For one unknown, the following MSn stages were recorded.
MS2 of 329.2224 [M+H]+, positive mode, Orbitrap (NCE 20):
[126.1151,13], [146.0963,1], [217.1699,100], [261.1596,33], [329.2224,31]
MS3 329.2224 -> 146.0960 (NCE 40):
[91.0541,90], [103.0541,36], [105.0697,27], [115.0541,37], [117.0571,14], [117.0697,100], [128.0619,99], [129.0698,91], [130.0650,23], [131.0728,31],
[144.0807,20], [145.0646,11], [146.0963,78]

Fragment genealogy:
C20H29N2O2+ -(C10H17NO2)-> C10H12N+
Candidate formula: C20H28N2O2. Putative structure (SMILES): O=C(OC1CCCC1)N1CCN(C2CC2)CC1Cc1ccccc1.
